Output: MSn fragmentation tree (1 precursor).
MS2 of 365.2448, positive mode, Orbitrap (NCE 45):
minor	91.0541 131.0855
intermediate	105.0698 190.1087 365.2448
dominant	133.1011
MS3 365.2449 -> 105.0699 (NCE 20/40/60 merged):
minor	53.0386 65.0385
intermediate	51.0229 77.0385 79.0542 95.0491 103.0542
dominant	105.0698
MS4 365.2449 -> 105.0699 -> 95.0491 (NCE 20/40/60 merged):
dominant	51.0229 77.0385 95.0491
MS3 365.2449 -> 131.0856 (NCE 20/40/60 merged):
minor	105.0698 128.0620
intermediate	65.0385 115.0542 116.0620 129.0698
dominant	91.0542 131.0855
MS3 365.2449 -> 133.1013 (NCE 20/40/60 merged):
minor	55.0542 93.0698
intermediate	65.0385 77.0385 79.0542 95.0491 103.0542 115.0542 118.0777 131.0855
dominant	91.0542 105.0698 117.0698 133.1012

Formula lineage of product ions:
C21H29N6+ -(C13H20N6)-> C8H9+
C21H29N6+ -(C11H18N6)-> C10H11+
C21H29N6+ -(C11H16N6)-> C10H13+
adduct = [M+H]+
formula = C21H28N6
smiles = CCc1nnc2cc(N3CCN(Cc4ccc(C(C)C)cc4)CC3)cnn12
